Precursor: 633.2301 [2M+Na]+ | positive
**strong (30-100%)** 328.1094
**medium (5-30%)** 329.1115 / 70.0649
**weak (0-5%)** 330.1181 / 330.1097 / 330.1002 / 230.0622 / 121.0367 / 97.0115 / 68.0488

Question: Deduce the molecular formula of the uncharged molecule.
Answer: C15H19N3O2S
Question: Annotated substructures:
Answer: amide; pyrrolidine; thiophene
Question: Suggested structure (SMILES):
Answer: CCc1nc(C2CCCN2C(=O)CCc2cccs2)no1
Question: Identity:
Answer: 1-[2-(5-ethyl-1,2,4-oxadiazol-3-yl)pyrrolidin-1-yl]-3-(thiophen-2-yl)propan-1-one
Question: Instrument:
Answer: Bruker timsTOF Pro 2
Question: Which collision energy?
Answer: 60 eV
Question: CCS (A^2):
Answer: 241.2
